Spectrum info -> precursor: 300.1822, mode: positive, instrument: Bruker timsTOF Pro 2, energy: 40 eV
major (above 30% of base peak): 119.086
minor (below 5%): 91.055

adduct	[M+H]+
candidate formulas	C16H21N5O (+1.0 ppm), C12H26FNO6 (+1.7 ppm), C11H21F4N5 (+5.4 ppm); 16 CHNOPSFCl formulas within 10 ppm
formula	C16H21N5O
fragments	119.086 C9H11+; 91.055 C7H7+
diagnostic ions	91.055 = benzyl/tropylium
smiles	c1(CN(C)Cc2cc(C)ccc2C)nnc2n1CCNC2=O
name	3-({[(2,5-dimethylphenyl)methyl](methyl)amino}methyl)-5H,6H,7H,8H-[1,2,4]triazolo[4,3-a]pyrazin-8-one
